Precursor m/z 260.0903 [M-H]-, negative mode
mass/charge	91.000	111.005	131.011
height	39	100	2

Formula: C12H14F3NO2
Smiles: CCC(C)(CO)NC(=O)c1cc(F)c(F)cc1F
Instrument: Bruker timsTOF Pro 2
Collision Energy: 60 eV
Ccs: 153.0
